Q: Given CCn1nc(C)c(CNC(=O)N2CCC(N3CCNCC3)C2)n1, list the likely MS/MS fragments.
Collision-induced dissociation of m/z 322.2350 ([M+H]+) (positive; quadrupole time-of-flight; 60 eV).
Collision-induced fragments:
mass/charge = 70.0661 82.0656 83.0609 84.0689 85.0756 87.0920 96.0561 97.0768 98.0849 99.0924 111.0567 111.0922 124.0876 125.0716 128.1189 154.0981 156.1511 182.1299
abundance = 11 10 57 36 19 27 100 16 14 36 16 35 62 18 41 22 10 11
Collision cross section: 175.7
